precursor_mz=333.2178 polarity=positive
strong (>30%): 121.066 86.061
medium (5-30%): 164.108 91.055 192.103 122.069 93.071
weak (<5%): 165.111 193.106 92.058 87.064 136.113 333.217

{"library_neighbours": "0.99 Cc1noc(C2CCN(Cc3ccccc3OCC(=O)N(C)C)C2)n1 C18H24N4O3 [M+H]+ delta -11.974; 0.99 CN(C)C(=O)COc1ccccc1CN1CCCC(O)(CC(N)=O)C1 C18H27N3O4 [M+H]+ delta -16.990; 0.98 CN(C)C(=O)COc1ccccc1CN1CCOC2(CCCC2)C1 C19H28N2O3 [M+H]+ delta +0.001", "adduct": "[M+H]+", "candidate_formulas": "C19H28N2O3 (+1.6 ppm), C9H26F2N8O3 (+2.8 ppm), C17H25FN6 (-5.9 ppm); 18 CHNOPSFCl formulas within 10 ppm", "formula": "C19H28N2O3", "precursor_ion": "C19H29N2O3+", "fragments": "192.103 C11H14NO2+; 164.108 C10H14NO+; 121.066 C8H9O+; 91.055 C7H7+; 86.061 C4H8NO+", "smiles": "c1(CN2CC(C)OC3(CCC3)C2)ccccc1OCC(=O)N(C)C", "instrument": "Bruker timsTOF Pro 2", "collision_energy": "40 eV", "ccs": "177.4"}
